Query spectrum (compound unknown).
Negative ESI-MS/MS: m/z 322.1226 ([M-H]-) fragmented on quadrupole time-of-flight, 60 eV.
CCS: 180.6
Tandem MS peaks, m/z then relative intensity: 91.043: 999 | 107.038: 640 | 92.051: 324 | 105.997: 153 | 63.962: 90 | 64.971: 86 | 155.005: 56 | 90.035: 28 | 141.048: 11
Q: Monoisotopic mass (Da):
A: 323.1304
Q: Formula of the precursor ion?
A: C15H20N3O3S-
Q: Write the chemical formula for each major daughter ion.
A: 107.038 C6H5NO-; 92.051 C6H6N-; 91.043 C6H5N-
Q: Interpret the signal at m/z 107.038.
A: C6H5NO-
Q: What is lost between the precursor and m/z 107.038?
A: C9H15N2O2S
Q: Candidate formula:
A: C15H21N3O3S
Q: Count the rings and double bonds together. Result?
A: 7
Q: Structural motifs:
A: aniline nitrogen, sulfonamide, benzene ring
Q: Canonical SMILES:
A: Cc1noc(C)c1CNc1ccc(S(=O)(=O)NC(C)C)cc1
